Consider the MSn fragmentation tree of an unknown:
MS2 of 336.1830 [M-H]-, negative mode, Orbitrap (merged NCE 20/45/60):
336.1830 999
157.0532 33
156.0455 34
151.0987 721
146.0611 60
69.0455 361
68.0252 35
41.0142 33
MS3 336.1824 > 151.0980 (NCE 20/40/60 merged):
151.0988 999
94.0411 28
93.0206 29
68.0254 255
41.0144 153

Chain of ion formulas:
C19H22N5O- -(C12H11NO)-> C7H11N4-
Assigned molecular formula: C19H23N5O. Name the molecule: 1-[2-(4-ETHYL-4H-1,2,4-TRIAZOL-3-YL)PIPERIDIN-1-YL]-2-(1H-INDOL-3-YL)ETHAN-1-ONE. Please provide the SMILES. CCn1cnnc1C1CCCCN1C(=O)Cc1c[nH]c2ccccc12.
